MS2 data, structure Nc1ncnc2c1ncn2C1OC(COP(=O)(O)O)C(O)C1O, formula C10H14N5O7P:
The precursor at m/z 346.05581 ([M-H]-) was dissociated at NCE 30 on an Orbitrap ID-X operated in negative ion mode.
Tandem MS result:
MAJOR | 78.95854 [O3P-]	96.96915 [H2O4P-]
MODERATE | 134.04675 [C5H4N5-]	150.97969 [C3H4O5P-]	346.05399
MINOR | 138.97996 [C2H4O5P-]	192.98975	211.00047
